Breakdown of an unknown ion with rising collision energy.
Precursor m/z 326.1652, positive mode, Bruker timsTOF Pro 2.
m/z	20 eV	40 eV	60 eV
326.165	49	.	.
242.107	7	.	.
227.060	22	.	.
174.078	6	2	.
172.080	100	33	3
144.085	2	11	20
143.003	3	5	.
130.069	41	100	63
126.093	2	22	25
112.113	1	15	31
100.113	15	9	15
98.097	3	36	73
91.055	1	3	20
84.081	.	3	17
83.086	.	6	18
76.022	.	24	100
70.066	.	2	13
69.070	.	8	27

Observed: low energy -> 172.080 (C8H14NOS+) base peak; high energy -> 76.022 (C2H6NS+) base peak.
Adduct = [M+H]+
Formula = C14H23N5O2S
Smiles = CC1CCCN(C(=O)CSc2nnnn2C2CCOCC2)C1
